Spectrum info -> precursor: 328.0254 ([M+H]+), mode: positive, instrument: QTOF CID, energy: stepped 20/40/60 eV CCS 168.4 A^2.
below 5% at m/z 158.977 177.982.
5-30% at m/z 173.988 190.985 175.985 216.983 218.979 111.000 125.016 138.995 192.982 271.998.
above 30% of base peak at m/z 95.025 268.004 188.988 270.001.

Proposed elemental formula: C13H11Cl2N3O3. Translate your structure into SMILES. [nH]1ccc(C(=O)NC(C(=O)OC)c2ccc(Cl)cc2Cl)n1.
